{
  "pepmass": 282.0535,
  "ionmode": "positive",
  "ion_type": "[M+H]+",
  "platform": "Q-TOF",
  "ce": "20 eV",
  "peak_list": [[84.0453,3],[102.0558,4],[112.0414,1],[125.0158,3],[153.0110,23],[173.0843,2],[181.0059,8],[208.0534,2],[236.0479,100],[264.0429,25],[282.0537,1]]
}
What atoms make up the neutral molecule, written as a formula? C13H12ClNO4
Structure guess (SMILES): O=C(NC1(C(=O)O)CC1)C1Cc2cc(Cl)ccc2O1
